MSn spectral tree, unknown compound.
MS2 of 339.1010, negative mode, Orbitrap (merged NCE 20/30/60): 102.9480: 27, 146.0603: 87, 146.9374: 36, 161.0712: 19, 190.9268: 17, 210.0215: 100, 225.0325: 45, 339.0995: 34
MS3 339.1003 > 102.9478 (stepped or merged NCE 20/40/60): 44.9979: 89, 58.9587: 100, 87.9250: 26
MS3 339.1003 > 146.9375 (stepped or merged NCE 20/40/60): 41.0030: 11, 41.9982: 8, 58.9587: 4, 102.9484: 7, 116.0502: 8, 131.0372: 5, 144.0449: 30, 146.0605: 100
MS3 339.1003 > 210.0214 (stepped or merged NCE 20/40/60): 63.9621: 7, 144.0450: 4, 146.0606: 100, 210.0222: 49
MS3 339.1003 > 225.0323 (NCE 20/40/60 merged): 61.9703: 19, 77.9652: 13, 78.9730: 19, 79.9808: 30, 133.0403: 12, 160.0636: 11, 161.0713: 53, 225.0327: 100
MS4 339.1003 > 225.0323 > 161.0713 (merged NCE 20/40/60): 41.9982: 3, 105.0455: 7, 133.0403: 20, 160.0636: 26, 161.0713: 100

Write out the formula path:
C15H19N2O5S- -(C6H11NO2)-> C9H8NO3S-
C15H19N2O5S- -(C6H10O2)-> C9H9N2O3S-
Question: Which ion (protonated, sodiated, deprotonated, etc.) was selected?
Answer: [M-H]-
Question: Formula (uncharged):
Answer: C15H20N2O5S
Question: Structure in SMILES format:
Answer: O=S(=O)(NC(CCCC)C(=O)O)c1ccc2c(c1)CCC(=O)N2
